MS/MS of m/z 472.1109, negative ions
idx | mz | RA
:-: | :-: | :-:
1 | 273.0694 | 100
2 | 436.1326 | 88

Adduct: [M+Cl]-. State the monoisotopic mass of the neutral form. 437.1409. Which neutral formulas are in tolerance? C31H19NO2 (-0.2 ppm), C23H23N3O4S (+1.3 ppm), C14H23F4N3O8 (-1.4 ppm), C15H19F4N7O4 (-4.5 ppm); 104 CHNOPSFCl formulas within 5 ppm. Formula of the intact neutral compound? C23H23N3O4S. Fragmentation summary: 436.1326 C23H22N3O4S-. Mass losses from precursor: ClH (hydrogen chloride) to 436.1326. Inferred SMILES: CCOc1ccccc1NC(=O)Cc1csc2nc(-c3ccc(OC)c(OC)c3)cn12. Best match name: 2-[6-(3,4-DIMETHOXYPHENYL)IMIDAZO[2,1-B][1,3]THIAZOL-3-YL]-N-(2-ETHOXYPHENYL)ACETAMIDE. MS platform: Orbitrap ID-X. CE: 20% (normalized).
